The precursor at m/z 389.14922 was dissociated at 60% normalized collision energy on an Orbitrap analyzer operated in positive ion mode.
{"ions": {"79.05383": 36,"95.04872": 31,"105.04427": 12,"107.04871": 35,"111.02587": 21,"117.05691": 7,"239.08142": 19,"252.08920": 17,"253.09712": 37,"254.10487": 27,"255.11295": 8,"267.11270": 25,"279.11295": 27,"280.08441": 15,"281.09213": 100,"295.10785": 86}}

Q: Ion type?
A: [M+H]+
Q: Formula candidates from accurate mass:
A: C15H30ClFN2O2S2 (-0.5 ppm), C23H20N2O4 (-0.9 ppm), C13H22Cl2N10 (+3.5 ppm); 63 CHNOPSFCl formulas within 5 ppm
Q: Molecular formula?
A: C23H20N2O4
Q: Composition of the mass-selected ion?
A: C23H21N2O4+
Q: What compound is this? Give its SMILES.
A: COc1ccc2oc(-c3cccc(NC(=O)COc4ccccc4)c3C)nc2c1
